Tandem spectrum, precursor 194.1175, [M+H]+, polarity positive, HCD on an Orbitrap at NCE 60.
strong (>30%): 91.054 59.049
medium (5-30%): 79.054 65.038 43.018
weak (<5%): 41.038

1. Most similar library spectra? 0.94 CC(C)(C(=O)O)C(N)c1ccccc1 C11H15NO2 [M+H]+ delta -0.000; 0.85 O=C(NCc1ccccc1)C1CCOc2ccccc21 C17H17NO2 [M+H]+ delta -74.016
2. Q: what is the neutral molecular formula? C11H15NO2
3. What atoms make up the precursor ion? C11H16NO2+
4. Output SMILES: c1ccccc1C(N)(C(=O)O)C(C)C
5. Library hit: 2-amino-3-methyl-2-phenylbutanoic acid
